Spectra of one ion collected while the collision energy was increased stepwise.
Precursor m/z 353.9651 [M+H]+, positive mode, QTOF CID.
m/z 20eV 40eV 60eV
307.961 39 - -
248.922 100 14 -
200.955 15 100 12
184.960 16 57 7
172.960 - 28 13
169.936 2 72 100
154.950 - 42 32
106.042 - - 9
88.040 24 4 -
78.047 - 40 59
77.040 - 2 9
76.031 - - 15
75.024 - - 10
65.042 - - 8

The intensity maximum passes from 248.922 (C7H6BrO3S+) at low energy to 169.936 (C6H3BrO+) at high energy.
Q: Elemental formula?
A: C10H12BrNO6S
Q: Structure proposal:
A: COc1ccc(S(=O)(=O)NCC(O)C(=O)O)c(Br)c1
Q: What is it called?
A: (2S)-3-(2-bromo-4-methoxybenzenesulfonamido)-2-hydroxypropanoic acid
